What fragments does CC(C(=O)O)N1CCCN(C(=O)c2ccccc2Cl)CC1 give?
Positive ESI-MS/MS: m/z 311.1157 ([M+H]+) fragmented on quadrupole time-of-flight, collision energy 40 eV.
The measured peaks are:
peaks <- data.frame(mz = c(110.9998, 138.9948, 196.0531, 208.0531),
  intensity = c(14, 100, 3, 8),
  annotation = c("C6H4Cl+", "C7H4ClO+", "C10H11ClNO+", "C11H11ClNO+"))
